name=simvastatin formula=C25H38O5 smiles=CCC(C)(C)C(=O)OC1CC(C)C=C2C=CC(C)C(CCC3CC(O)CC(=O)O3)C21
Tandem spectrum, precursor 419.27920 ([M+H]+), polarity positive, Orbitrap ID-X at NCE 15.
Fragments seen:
(107.08548,3), (125.05962,7)
(143.07024,13), (159.11671,5)
(171.11662,4), (173.13249,35)
(199.14806,100), (201.16379,17)
(223.14831,7), (225.16385,44)
(239.17938,12), (243.17442,61)
(249.16368,14), (267.17435,38)
(285.18503,91), (303.19568,26)
